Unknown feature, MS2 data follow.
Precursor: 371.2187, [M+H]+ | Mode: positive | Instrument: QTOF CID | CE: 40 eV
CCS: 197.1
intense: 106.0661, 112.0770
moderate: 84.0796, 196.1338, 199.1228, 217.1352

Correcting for [M+H]+, the parent compound comes out at 371.2187 - 1.0073 = 370.2114 Da.
Note: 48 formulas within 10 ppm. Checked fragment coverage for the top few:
C19H26N6O2 -0.8 ppm, 100%
C10H28FN10O2P -1.1 ppm, 100%
C16H27FN6O3 -3.9 ppm, 91%
C17H31N4O3P -5.3 ppm, 91%
C18H31ClN4O2 -5.8 ppm, 91%
Rather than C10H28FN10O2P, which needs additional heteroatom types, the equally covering C19H26N6O2 is selected (-0.8 ppm, RDBE 10).
Peak-by-peak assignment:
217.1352 C13H17N2O+, loss of C6H10N4O
199.1228 C13H15N2+, loss of C6H12N4O2
196.1338 C11H18NO2+, loss of C8H9N5
112.0770 C6H10NO+, loss of C13H17N5O
106.0661 C7H8N+, loss of C12H19N5O2
84.0796 C5H10N+, loss of C14H17N5O2; tetrahydropyridinium (piperidine type)
Assign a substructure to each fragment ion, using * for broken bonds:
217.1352 *Cc1ccc(NC(=O)C2CCN(*)CC2)cc1
196.1338 *C(=O)C1CCN(C(=O)C(C)(C)C)CC1
106.0661 *Cc1ccc(N*)cc1
84.0796 *C1CCN(*)CC1
Answer: C19H26N6O2, CC(C)(C)C(=O)N1CCC(C(=O)Nc2ccc(Cc3nnn[nH]3)cc2)CC1
